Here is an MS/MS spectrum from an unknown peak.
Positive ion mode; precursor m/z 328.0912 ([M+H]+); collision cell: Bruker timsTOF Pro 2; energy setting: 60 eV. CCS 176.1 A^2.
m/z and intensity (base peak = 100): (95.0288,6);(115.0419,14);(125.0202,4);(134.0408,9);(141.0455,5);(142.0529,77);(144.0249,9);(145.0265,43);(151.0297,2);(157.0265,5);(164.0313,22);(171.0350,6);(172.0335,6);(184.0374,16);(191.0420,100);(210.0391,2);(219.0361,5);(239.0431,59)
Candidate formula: C14H12F3N3O3
Propose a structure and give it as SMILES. FC(F)(F)c1cccc(-n2ccc(C(=O)NC(C)C(=O)O)n2)c1
